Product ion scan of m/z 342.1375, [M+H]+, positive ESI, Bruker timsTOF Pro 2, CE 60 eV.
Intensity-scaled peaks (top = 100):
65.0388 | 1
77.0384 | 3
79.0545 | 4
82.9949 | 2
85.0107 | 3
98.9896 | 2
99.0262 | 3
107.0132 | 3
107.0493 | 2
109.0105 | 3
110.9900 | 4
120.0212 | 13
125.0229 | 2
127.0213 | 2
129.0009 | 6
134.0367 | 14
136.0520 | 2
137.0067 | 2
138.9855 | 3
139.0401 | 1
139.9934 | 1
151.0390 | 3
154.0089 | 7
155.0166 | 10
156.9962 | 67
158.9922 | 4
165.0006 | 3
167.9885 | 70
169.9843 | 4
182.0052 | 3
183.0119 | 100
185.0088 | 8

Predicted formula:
C16H23NO5S
What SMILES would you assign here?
CCC(C)(C)NC(=O)CCS(=O)(=O)c1ccc2c(c1)OCCO2
Identify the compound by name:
3-(2,3-dihydro-1,4-benzodioxine-6-sulfonyl)-N-(2-methylbutan-2-yl)propanamide
